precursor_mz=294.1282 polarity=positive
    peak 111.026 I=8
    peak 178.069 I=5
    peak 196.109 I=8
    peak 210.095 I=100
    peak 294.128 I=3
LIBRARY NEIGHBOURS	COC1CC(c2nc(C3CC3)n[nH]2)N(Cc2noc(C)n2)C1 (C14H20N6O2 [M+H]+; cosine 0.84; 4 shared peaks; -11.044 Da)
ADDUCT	[M+H]+
CANDIDATE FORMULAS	C14H19N3O2S (+3.8 ppm), C12H21FNO4P (+5.8 ppm), C9H17F2N7S (-8.5 ppm), C16H20ClNO2 (+9.1 ppm); 29 CHNOPSFCl formulas within 10 ppm
FORMULA	C14H19N3O2S
PRECURSOR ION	C14H20N3O2S+
RDBE	7
SMILES	COC1CC(c2nc(C)no2)N(CCc2cccs2)C1
INSTRUMENT	Bruker timsTOF Pro 2
COLLISION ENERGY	20 eV
CCS	162.1
